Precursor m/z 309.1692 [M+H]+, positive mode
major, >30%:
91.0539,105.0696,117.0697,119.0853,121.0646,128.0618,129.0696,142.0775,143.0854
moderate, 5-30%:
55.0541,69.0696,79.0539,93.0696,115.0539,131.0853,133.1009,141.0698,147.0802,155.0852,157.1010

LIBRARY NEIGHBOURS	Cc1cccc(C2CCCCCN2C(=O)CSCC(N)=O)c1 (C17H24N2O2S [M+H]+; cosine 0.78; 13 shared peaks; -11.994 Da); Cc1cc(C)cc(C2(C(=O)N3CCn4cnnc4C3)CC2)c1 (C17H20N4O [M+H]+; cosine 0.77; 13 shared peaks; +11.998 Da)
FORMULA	C17H24O5
CLASS	Lipids and lipid-like molecules > Prenol lipids > Terpene lactones
NAME	Inulicin
SMILES	C=C1C(=O)OC2CC(C)=C(C(C)CCCOC(C)=O)C(O)C12
MAIN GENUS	Pentanema
INSTRUMENT	Orbitrap ID-X
COLLISION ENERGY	NCE 60%
